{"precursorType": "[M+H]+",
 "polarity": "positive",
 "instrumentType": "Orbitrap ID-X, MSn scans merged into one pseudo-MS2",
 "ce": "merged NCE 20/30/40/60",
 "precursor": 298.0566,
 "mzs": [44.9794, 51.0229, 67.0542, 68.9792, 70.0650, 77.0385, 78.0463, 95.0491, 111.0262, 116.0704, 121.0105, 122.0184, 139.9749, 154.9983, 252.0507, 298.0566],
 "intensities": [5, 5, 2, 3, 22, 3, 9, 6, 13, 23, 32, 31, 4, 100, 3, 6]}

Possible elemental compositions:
C13H15NO3S2 (0.0 ppm), C12H15Cl2F2NO (-1.9 ppm), C15H14Cl2FN (+2.0 ppm), C13H13ClFN3S (-3.2 ppm), C7H13Cl2N7O2 (-4.9 ppm); 26 CHNOPSFCl formulas within 5 ppm
What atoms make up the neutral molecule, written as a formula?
C13H15NO3S2
Loss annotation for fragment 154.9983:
C6H9NO3
Do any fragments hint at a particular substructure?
70.0650 = pyrrolinium (proline/pyrrolidine immonium)
functional_groups:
carboxylic acid; amide; thioether; pyrrolidine; thiophene
SMILES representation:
O=C(O)C1CCCN1C(=O)C1SCCc2sccc21
